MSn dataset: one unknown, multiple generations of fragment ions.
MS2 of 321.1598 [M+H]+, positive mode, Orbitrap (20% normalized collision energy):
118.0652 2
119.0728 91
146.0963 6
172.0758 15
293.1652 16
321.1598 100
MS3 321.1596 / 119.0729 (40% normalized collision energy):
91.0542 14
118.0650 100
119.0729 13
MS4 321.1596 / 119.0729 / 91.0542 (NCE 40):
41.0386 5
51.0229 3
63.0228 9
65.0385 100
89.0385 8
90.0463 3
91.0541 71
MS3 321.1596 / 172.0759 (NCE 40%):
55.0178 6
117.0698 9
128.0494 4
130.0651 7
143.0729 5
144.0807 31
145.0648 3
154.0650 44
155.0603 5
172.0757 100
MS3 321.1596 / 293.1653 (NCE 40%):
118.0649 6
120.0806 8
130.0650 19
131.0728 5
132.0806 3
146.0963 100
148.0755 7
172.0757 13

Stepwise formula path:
C20H21N2O2+, minus C12H12NO2 gives C8H9N+, minus CH2N gives C7H7+
C20H21N2O2+, minus C9H11NO gives C11H10NO+
C20H21N2O2+, minus CO gives C19H21N2O+
FORMULA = C20H20N2O2
SMILES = CCc1ccccc1N1C(=O)CC(N2CCc3ccccc32)C1=O
